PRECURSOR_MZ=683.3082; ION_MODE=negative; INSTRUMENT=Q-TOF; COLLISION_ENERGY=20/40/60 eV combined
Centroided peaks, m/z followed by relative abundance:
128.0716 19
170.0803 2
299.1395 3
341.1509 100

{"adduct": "[2M-H]-", "formula": "C19H22N2O4", "precursor_ion": "C38H43N4O8-", "smiles": "CC(=O)N1C=Cc2ccccc2C1CC(=O)NC1(C(=O)O)CCCC1"}
